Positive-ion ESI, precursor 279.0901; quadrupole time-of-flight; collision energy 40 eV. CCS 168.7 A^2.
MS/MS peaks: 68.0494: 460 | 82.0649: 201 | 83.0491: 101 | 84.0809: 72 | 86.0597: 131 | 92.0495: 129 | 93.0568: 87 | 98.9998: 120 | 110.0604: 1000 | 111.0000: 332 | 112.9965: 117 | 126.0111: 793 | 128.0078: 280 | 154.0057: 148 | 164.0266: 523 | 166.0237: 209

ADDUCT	[M+H]+
FORMULA	C14H15ClN2O2
SMILES	Cc1noc(C)c1CCC(=O)Nc1ccc(Cl)cc1
